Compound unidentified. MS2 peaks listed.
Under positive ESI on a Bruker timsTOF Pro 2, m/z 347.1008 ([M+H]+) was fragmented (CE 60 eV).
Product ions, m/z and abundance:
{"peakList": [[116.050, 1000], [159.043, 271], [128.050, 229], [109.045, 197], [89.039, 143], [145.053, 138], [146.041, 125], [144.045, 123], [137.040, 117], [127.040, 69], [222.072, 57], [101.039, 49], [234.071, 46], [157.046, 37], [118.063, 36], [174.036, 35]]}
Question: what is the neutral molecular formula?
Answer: C18H13F3N2O2
Question: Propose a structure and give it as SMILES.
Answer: c1ccc2c(C(=O)NCc3cccc(C(F)(F)F)c3)cc(=O)[nH]c2c1
